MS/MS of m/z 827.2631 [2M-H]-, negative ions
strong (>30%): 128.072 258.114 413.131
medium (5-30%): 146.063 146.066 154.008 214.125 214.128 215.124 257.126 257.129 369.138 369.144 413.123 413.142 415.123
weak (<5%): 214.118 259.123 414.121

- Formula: C22H23ClN2O4
- For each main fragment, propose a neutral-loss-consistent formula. 369.138 C21H22ClN2O2-, 258.114 C15H16NO3-, 214.125 C14H16NO-, 154.008 C7H5ClNO-, 128.072 C6H10NO2-
- Translate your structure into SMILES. CC1(C(=O)O)CCN(C(=O)CC(NC(=O)c2ccccc2Cl)c2ccccc2)C1
- Identity: 1-{3-[(2-chlorophenyl)formamido]-3-phenylpropanoyl}-3-methylpyrrolidine-3-carboxylic acid
- Instrument: Bruker timsTOF Pro 2
- Collision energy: 60 eV
- Collision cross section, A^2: 276.1
